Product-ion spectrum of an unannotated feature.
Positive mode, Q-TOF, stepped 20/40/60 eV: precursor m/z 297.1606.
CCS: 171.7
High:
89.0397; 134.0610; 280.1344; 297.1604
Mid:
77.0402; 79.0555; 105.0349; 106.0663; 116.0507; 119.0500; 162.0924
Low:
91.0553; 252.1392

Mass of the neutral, [M+H]+ basis: 297.1606 - 1.0073 = 296.1533 Da
Taking C18H20N2O2 from the 23 candidates at 10 ppm (+2.9 ppm error, RDBE 10).
Peak-by-peak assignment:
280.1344 C18H18NO2+, loss of ammonia (H3N)
162.0924 C10H12NO+, loss of C8H9NO
134.0610 C8H8NO+, loss of C10H13NO
119.0500 C8H7O+, loss of C10H14N2O
106.0663 C7H8N+, loss of C11H13NO2
105.0349 C7H5O+, loss of C11H16N2O; benzoyl
89.0397 C7H5+, loss of C11H16N2O2
Rough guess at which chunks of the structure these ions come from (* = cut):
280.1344 *Cc1ccc(C(=O)N2CC(C)Oc3cc(C)ccc32)cc1
162.0924 *N1CC(C)Oc2cc(C)ccc21
134.0610 *C(=O)c1ccc(CN)cc1
119.0500 *Cc1ccc(C(*)=O)cc1
Top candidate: 1-[4-(2,7-dimethyl-3,4-dihydro-2H-1,4-benzoxazine-4-carbonyl)phenyl]methanamine, C18H20N2O2, SMILES Cc1ccc2c(c1)OC(C)CN2C(=O)c1ccc(CN)cc1
